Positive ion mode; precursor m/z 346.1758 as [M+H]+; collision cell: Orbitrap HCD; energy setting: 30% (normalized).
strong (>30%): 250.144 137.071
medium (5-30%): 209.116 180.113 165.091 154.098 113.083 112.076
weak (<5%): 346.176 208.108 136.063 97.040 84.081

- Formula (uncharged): C18H23N3O4
- Any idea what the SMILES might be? CCOc1ccc(OC(C)C(=O)NCCCn2ncccc2=O)cc1
